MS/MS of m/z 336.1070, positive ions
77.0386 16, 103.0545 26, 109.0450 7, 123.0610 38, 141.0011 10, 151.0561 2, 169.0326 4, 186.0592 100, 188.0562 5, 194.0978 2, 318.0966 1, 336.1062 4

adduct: [M+H]+
formula: C17H18FNO3S
smiles: O=C(CCc1cccc(F)c1)NCCS(=O)(=O)c1ccccc1
instrument: Bruker timsTOF Pro 2
collision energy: stepped 20/40/60 eV
ccs: 171.7
